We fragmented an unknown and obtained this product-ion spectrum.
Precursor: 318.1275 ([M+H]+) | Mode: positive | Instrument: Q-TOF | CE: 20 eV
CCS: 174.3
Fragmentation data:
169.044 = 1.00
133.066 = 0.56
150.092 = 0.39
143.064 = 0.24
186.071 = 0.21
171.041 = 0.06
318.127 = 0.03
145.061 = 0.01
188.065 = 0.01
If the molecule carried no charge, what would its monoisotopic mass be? 317.1198
Any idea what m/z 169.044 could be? C7H9N2OS+
Empirical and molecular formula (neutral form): C16H19N3O2S
Structural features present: alcohol, urea, benzene ring, thiazole
Give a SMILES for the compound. C(=O)(Nc1nc(CCC)cs1)NC1c2ccccc2CC1O
So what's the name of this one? 1-[(1S,2R)-2-hydroxy-2,3-dihydro-1H-inden-1-yl]-3-(4-propyl-1,3-thiazol-2-yl)urea
